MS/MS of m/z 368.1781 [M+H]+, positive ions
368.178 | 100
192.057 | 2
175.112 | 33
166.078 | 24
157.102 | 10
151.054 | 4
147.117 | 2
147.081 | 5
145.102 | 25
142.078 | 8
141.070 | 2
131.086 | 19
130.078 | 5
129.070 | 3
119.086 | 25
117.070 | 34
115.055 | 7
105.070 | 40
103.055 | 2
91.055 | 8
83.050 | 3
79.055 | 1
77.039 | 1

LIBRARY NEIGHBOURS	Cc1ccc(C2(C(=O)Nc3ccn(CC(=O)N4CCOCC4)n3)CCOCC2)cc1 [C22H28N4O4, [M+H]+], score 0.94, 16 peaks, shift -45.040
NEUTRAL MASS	367.1696
FORMULA	C21H22FN3O2
SMILES	c1(C)ccc(C2(C(=O)Nc3nc4cc(F)ccc4n3C)CCOCC2)cc1
INSTRUMENT	Bruker timsTOF Pro 2
COLLISION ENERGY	20/40/60 eV combined
CCS	189.7
